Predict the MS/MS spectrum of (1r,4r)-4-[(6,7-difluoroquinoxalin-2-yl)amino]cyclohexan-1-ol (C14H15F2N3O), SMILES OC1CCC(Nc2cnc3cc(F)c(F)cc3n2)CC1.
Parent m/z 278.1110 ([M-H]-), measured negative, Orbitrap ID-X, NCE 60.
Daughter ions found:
peak_list <- data.frame(peak_mz = c(138.0157, 153.0265, 178.0220, 179.0422, 180.0374, 193.0576, 204.0371, 206.0530),
  rel_int = c(8, 42, 3, 87, 100, 8, 5, 42),
  assignment = c(NA, NA, "C8H2F2N3-", "C9H5F2N2-", "C8H4F2N3-", "C10H7F2N2-", "C10H4F2N3-", "C10H6F2N3-"))
